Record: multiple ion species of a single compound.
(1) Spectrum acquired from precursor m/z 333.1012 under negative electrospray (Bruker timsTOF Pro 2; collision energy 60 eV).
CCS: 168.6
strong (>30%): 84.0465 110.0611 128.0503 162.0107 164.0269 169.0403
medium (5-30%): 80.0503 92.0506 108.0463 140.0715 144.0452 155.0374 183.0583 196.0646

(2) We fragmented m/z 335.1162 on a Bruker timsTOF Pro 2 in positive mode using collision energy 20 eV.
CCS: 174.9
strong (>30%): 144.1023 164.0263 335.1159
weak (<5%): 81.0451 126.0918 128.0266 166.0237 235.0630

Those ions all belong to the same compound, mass 334.1085 from 333.1012 as [M-H]-, 334.1089 from 335.1162 as [M+H]+.
- Based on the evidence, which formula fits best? C17H19ClN2O3
- What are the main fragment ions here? from the [M+H]+ precursor, 164.0263 C9H7ClN+, 144.1023 C7H14NO2+
- Structure, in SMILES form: O=C(Cc1c[nH]c2cccc(Cl)c12)N1CCOC2COCCC21
